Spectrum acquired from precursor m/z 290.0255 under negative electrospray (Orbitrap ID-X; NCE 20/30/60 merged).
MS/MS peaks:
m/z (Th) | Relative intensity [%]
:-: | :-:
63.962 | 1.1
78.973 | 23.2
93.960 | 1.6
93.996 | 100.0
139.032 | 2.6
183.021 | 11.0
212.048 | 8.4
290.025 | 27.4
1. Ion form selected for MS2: [M-H]-
2. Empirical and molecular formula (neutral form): C11H14ClNO4S
3. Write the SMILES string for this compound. CS(=O)(=O)NCC(Cc1ccc(Cl)cc1)C(=O)O
4. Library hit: 2-[(4-chlorophenyl)methyl]-3-methanesulfonamidopropanoic acid
